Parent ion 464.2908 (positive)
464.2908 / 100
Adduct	[M+H]+
Formula	C28H37N3O3
Instrument	Orbitrap ID-X
Collision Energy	NCE 20%
